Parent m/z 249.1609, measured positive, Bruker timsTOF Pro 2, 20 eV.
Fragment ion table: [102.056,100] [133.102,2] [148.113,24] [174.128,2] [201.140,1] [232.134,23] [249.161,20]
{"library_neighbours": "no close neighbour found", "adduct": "[M+H]+", "formula": "C14H20N2O2", "fragments": "232.134 C14H18NO2+, 148.113 C10H14N+, 102.056 C4H8NO2+", "smiles": "C1CNC(c2ccc(CC)cc2)CN1C(=O)CO"}
